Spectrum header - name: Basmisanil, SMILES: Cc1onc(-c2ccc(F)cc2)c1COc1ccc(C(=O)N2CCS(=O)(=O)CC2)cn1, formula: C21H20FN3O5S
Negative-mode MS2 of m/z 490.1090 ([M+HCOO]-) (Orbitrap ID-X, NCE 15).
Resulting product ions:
strong (>30%): 44.9977
medium (5-30%): 255.0436 [C10H11N2O4S-]
weak (<5%): 490.1135
